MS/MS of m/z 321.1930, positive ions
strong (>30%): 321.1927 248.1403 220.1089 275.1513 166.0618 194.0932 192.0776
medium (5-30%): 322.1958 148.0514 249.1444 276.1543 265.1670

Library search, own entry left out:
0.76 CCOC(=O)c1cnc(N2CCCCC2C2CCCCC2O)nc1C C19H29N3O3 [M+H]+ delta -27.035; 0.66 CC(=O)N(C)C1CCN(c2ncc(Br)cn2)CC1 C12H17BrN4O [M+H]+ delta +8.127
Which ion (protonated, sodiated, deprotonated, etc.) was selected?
[M+H]+
How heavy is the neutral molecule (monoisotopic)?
320.1848
Formula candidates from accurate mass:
C16H24N4O3 (+2.8 ppm), C14H26F2N4S (+3.4 ppm), C11H22F2N8O (-8.6 ppm), C13H25F5N2O (-9.3 ppm); 19 CHNOPSFCl formulas within 10 ppm
What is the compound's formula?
C16H24N4O3
What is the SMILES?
CCOC(=O)c1cnc(N2CCC(NC(=O)CC)CC2)nc1C
Name:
ethyl 4-methyl-2-(4-propanamidopiperidin-1-yl)pyrimidine-5-carboxylate
Instrument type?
Bruker timsTOF Pro 2
Energy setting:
20/40/60 eV combined
Collision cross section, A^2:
178.8
